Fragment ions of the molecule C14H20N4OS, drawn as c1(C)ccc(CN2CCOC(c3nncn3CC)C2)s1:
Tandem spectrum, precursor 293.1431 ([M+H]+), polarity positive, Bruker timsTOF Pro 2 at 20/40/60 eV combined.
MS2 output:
111.0268 = 100 C6H7S+; 183.1245 = 46 C8H15N4O+; 77.0385 = 7; 78.0463 = 6; 293.1433 = 5 C14H21N4OS+;
98.0715 = 4 C4H8N3+; 86.0600 = 3 C4H8NO+
Ion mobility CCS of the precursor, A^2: 165.7
